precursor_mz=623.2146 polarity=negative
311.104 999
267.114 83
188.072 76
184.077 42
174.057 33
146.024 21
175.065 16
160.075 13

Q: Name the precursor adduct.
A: [2M-H]-
Q: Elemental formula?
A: C17H16N2O4
Q: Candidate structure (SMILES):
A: O=C(NC1(C(=O)O)CC1)c1cccc(OCc2cccnc2)c1
Q: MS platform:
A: Bruker timsTOF Pro 2
Q: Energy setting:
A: 40 eV
Q: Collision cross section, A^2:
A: 239.6
